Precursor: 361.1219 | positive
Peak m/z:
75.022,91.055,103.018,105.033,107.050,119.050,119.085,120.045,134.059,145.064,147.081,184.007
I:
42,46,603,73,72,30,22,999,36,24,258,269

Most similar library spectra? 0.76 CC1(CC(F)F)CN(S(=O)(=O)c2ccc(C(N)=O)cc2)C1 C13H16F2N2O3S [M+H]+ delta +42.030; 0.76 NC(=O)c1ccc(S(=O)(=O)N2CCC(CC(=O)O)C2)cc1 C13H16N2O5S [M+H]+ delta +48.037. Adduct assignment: [M+H]+. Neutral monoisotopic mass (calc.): 360.1144. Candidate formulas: C10H22ClFN6O3S (-0.1 ppm), C18H20N2O4S (+0.7 ppm), C16H19F3N2O2S (+7.5 ppm), C20H18F2O4 (-7.5 ppm), C10H17ClN10O3 (-7.6 ppm); 105 CHNOPSFCl formulas within 10 ppm. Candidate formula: C18H20N2O4S. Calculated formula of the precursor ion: C18H21N2O4S+. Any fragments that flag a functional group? 107.050 = hydroxybenzyl; 105.033 = benzoyl; 91.055 = benzyl/tropylium. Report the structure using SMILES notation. c1cc(OCC=C)ccc1CN(C)S(=O)(=O)c1ccc(C(N)=O)cc1. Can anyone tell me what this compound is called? 4-[methyl({[4-(prop-2-en-1-yloxy)phenyl]methyl})sulfamoyl]benzamide. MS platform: Bruker timsTOF Pro 2. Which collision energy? 40 eV. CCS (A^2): 176.9.
